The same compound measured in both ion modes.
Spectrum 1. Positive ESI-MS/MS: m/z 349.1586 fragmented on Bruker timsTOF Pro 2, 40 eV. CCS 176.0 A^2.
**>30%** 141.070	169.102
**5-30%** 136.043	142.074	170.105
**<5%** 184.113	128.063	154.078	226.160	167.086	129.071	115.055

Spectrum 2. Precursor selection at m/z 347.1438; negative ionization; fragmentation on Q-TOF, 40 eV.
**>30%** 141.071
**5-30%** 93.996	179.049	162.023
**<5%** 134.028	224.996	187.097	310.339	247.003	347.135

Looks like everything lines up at 348.1513 from 349.1586 as [M+H]+, 348.1511 from 347.1438 as [M-H]- neutral.
Candidate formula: C18H24N2O3S. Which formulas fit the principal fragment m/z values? from the [M-H]- precursor, 179.049 C5H11N2O3S-; 162.023 C5H8NO3S-; 141.071 C11H9-; 134.028 C4H8NO2S-; 93.996 CH4NO2S-. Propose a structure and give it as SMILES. CC(Cc1ccc2ccccc2c1)NC(=O)C(C)(C)NS(C)(=O)=O.
